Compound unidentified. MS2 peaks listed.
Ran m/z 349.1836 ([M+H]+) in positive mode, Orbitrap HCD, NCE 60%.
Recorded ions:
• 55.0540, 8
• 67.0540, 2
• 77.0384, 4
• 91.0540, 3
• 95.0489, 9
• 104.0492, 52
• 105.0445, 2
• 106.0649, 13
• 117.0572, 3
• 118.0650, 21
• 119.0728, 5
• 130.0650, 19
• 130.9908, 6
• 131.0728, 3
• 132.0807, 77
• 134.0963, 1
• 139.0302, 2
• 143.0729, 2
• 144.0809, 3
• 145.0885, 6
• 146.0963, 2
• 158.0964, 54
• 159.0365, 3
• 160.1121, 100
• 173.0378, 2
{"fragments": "160.1121 C11H14N+; 158.0964 C11H12N+; 132.0807 C9H10N+; 130.0650 C9H8N+; 118.0650 C8H8N+; 106.0649 C7H8N+; 104.0492 C7H6N+; 95.0489 C6H7O+", "formula": "C18H22F2N4O", "smiles": "CN(C(=O)c1ccnn1CC(F)F)C1CCCN(c2ccccc2)C1"}
